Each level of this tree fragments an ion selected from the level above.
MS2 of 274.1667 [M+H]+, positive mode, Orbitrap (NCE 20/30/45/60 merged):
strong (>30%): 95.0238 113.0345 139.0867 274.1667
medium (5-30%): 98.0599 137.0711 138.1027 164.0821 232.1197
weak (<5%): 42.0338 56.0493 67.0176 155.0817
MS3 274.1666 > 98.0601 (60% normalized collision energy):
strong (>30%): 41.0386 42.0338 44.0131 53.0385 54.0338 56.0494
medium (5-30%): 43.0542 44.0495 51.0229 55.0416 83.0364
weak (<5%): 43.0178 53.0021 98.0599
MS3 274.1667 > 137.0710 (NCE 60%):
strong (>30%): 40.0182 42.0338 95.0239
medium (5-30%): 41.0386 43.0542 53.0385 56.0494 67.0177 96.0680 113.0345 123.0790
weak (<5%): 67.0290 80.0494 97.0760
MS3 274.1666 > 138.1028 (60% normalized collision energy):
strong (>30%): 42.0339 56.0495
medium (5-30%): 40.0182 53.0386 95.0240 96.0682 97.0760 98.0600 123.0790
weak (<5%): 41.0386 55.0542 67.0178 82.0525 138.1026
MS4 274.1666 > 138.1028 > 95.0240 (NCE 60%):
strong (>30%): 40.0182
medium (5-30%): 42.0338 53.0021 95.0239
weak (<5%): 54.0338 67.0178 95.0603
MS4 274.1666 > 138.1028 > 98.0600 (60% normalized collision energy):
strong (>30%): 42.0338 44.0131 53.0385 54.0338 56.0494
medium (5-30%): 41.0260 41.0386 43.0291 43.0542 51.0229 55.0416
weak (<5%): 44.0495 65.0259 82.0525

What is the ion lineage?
C14H20N5O+ -(C7H11N3)-> C7H9N2O+
C14H20N5O+ -(C7H8N2O)-> C7H12N3+
- From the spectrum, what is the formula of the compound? C14H19N5O
- Molecular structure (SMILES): CCc1cc(NC(=O)c2ccnn2C(C)C)nc(C)n1
